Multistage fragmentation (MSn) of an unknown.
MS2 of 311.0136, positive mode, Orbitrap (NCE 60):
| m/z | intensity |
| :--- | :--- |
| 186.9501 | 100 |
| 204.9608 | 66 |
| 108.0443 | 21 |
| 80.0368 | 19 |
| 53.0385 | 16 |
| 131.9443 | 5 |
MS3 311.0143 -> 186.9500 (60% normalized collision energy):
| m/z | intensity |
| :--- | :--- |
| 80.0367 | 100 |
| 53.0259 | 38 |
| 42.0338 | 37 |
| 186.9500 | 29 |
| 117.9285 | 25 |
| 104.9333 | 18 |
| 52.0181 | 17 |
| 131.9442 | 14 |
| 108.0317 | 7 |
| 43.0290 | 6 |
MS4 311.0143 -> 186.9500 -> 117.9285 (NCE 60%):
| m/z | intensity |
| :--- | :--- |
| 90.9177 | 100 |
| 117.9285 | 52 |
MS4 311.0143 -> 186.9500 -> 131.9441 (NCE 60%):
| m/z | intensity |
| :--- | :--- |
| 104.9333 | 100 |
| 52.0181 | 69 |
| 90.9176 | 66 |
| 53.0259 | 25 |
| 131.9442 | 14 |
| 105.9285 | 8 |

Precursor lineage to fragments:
C11H12BrN4O2+ -(C6H8N2O)-> C5H4BrN2O+ -(C2HNO)-> C3H3BrN+
Adduct	[M+H]+
Formula	C11H11BrN4O2
Smiles	Cc1ccc(C=NNC(=O)c2c(Br)cnn2C)o1
